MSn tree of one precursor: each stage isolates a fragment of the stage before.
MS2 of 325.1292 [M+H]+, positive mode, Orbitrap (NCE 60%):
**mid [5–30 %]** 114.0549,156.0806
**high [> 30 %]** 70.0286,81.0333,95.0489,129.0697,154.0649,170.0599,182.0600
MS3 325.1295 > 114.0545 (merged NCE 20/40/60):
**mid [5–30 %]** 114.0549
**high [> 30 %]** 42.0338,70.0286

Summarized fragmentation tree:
C17H17N4O3+ -(C12H9N3O)-> C5H8NO2+
formula: C17H16N4O3
smiles: O=C(c1nnn(-c2ccccc2)c1-c1ccco1)N1CCOCC1
